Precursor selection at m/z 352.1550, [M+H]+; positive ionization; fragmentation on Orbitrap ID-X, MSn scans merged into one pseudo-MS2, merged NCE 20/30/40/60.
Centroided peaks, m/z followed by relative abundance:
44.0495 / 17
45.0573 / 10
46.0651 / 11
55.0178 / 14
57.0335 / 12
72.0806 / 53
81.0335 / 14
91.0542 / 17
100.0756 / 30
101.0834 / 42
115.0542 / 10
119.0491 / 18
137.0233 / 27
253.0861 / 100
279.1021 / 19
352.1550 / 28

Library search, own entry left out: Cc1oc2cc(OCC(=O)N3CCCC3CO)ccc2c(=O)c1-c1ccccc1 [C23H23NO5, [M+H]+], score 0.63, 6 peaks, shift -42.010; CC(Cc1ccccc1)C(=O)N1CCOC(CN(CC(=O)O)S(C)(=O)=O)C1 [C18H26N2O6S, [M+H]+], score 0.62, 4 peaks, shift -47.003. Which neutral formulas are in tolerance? C14H27ClN3O3P (-0.4 ppm), C15H27Cl2N3O2 (-0.9 ppm), C11H25ClF3N5S (+1.7 ppm), C21H21NO4 (+1.9 ppm), C9H24F3N7S2 (-2.7 ppm); 28 CHNOPSFCl formulas within 5 ppm. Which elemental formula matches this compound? C21H21NO4. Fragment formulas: 253.0861 C16H13O3+, 101.0834 C5H11NO+, 72.0806 C4H10N+. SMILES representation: N(C)(C)C(=O)C(C)Oc1ccc2c(-c3ccccc3C)cc(=O)oc2c1. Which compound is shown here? IMT1.
